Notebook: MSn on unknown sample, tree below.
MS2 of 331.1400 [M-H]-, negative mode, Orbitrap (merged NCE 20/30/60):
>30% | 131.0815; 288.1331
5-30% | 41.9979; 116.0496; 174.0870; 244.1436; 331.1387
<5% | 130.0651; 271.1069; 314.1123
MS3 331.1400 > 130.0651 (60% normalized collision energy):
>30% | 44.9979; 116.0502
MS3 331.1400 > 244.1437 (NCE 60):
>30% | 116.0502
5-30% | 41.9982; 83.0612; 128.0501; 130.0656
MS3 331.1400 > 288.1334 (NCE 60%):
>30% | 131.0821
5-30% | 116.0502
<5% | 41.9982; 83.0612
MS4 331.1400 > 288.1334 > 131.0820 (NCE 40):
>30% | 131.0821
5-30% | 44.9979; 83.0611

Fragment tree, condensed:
C16H19N4O4- -(C2HNO3)-> C14H18N3O-
C16H19N4O4- -(CHNO)-> C15H18N3O3- -(C10H7NO)-> C5H11N2O2-
Q: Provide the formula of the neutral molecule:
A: C16H20N4O4
Q: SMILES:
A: NC(=O)NCCCC(NC(=O)Cn1ccc2ccccc21)C(=O)O
Q: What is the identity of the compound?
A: EiM08-11096
